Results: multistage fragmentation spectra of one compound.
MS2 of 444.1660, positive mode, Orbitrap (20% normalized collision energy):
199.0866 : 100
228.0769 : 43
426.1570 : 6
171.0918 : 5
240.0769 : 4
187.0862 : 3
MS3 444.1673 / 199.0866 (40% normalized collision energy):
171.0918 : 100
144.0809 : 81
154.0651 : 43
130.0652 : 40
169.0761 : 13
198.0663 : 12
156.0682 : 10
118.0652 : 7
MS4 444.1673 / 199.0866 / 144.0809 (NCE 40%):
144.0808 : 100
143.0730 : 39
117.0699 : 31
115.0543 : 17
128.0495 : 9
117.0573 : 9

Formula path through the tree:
C24H22N5O4+, minus C12H11N3O3 gives C12H11N2O+, minus C2HNO gives C10H10N+
- Which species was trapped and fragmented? [M+H]+
- Empirical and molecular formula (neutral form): C24H21N5O4
- Which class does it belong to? Diazanaphthalenes / Benzodiazines
- Biosynthetic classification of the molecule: Alkaloids; Anthranilic acid alkaloids
- Structure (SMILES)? CC1C(=O)N2c3ccccc3C3(O)CC4C(=O)NC(C)(c5nc6ccccc6c(=O)n54)N1C23
- Known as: BRD-K35234321-001-01-9
